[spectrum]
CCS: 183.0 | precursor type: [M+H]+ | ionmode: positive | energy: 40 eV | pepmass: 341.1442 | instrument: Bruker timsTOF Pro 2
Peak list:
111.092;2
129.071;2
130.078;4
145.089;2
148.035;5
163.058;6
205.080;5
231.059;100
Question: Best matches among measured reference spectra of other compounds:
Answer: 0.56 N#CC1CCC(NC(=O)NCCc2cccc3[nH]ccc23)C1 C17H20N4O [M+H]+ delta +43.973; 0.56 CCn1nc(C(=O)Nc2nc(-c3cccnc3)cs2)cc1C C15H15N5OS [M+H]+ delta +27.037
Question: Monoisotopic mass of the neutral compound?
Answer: 340.1358
Question: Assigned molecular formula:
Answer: C18H20N4OS
Question: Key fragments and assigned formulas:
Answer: 231.059 C12H11N2OS+, 205.080 C11H13N2S+
Question: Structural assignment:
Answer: Cc1ccc(-c2cnc(NC(=O)NCCn3cccc3)s2)c(C)c1
